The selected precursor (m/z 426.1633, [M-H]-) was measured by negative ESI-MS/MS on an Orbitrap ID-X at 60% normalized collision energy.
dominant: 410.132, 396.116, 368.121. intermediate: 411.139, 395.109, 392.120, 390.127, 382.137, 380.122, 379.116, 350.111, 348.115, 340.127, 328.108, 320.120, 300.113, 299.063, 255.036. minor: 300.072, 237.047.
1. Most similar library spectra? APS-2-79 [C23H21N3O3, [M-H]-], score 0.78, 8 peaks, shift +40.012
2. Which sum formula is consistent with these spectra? C23H23F2N3O3
3. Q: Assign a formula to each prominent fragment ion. 410.132 C22H18F2N3O3-, 396.116 C21H16F2N3O3-, 368.121 C20H16F2N3O2-
4. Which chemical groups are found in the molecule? amide; methoxy; aniline nitrogen; benzene ring; pyridine; piperidine; aryl fluoride
5. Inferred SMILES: COc1cc2nc(C(=O)N3CCCCC3)cc(Nc3ccc(F)c(F)c3)c2cc1OC
6. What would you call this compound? N-(3,4-DIFLUOROPHENYL)-6,7-DIMETHOXY-2-(PIPERIDINE-1-CARBONYL)QUINOLIN-4-AMINE
